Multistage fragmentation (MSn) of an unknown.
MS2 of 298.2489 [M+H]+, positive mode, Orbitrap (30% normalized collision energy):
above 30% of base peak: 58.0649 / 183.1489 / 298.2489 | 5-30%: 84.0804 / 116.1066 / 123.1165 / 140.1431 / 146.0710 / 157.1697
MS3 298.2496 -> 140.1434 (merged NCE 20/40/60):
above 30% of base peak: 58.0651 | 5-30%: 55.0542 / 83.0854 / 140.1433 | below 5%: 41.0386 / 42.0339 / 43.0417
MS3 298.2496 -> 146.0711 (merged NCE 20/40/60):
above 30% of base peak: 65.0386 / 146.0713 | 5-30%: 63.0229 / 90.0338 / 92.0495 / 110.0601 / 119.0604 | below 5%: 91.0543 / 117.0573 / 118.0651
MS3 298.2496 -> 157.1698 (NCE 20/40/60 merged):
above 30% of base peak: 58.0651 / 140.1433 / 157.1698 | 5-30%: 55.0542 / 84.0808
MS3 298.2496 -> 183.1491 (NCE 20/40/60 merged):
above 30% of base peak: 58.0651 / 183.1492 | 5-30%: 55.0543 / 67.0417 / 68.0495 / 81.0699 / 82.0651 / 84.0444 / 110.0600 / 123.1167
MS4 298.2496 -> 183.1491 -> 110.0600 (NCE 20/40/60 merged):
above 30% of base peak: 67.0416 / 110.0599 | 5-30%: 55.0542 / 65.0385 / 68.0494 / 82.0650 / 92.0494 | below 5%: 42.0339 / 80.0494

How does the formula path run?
C16H32N3O2+ -(C7H14N2O2)-> C9H18N+
C16H32N3O2+ -(C7H11NO2)-> C9H21N2+
C16H32N3O2+ -(C6H13NO)-> C10H19N2O+ -(C4H11N)-> C6H8NO+
{"formula": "C16H31N3O2", "smiles": "C1(C)(NC(=O)NC2CC(C)(C)NC(C)(C)C2)CCCOC1"}
